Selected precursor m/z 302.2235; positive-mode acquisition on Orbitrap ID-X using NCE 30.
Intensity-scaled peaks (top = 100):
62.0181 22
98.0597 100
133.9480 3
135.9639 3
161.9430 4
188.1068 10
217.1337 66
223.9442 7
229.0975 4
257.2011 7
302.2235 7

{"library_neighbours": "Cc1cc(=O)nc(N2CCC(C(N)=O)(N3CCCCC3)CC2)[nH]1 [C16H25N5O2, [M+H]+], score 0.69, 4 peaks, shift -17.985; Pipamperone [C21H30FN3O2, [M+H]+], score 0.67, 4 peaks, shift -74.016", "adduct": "[M+H]+", "formula": "C18H27N3O", "precursor_ion": "C18H28N3O+", "fragments": "257.2011 C17H25N2+, 217.1337 C13H17N2O+, 188.1068 C12H14NO+, 98.0597 C5H8NO+", "groups": "amide, tertiary amine, benzene ring, piperidine", "smiles": "NC(=O)C1(N2CCCCC2)CCN(Cc2ccccc2)CC1"}
